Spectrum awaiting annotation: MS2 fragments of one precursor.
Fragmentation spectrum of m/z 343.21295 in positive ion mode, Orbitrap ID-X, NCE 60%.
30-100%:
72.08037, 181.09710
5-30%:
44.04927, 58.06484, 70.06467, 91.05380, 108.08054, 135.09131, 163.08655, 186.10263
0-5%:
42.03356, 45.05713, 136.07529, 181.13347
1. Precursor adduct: [M+H]+
2. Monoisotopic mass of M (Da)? 342.2056
3. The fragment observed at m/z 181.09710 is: C9H13N2O2+
4. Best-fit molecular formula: C19H26N4O2
5. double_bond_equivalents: 9
6. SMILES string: CC(C)(C)OC(=O)N1CCCN(c2[nH]ncc2-c2ccccc2)CC1
